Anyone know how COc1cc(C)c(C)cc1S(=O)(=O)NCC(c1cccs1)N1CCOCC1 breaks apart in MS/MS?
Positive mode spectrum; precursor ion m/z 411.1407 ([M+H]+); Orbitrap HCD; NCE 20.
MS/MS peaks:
[(411.1405;18) <C19H27N2O4S2+>, (324.0724;64) <C15H18NO3S2+>, (306.0623;3) <C15H16NO2S2+>, (260.1104;40), (217.0531;9), (199.0424;16) <C9H11O3S+>, (187.9837;3) <C6H6NO2S2+>, (183.0475;81) <C9H11O2S+>, (167.0526;15) <C9H11OS+>, (140.0164;18), (125.0293;100) <C6H7NS+>, (124.0215;11) <C6H6NS+>, (88.0756;25) <C4H10NO+>]
